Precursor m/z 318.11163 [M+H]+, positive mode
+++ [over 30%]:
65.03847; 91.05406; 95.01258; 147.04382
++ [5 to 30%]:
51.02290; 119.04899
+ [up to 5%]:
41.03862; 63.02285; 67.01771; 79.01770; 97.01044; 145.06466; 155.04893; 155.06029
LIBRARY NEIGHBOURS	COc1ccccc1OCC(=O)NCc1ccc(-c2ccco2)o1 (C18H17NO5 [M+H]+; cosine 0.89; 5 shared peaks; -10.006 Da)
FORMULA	C20H15NO3
FRAGMENTS	147.04382 C9H7O2+, 119.04899 C8H7O+, 91.05406 C7H7+, 79.01770 C5H3O+, 67.01771 C4H3O+, 65.03847 C5H5+, 51.02290 C4H3+
SMILES	O=C(NCc1ccc(-c2ccoc2)o1)c1cccc2ccccc12
NAME	N-([2,3'-bifuran]-5-ylmethyl)-1-naphthamide
INSTRUMENT	Orbitrap ID-X, MSn scans merged into one pseudo-MS2
COLLISION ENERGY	merged NCE 20/30/40/60
